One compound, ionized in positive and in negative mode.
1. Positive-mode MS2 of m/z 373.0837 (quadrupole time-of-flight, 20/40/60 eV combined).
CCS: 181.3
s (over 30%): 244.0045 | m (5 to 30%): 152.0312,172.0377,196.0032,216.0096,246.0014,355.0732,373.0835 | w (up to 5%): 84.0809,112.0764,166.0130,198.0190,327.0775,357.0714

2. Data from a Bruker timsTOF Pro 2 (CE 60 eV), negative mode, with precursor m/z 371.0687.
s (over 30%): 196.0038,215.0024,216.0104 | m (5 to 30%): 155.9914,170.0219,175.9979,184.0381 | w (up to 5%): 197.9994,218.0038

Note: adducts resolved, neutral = 372.0764 from 373.0837 as [M+H]+, 372.0760 from 371.0687 as [M-H]-.
Question: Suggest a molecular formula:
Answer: C16H15F3N2O3S
Question: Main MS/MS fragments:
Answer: from the [M+H]+ precursor, 355.0732 C16H14F3N2O2S+, 327.0775 C15H14F3N2OS+, 244.0045 C10H5F3NOS+
Question: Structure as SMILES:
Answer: Cc1c(C(=O)N2CCCC(C(=O)O)C2)sc2nc(C(F)(F)F)ccc12
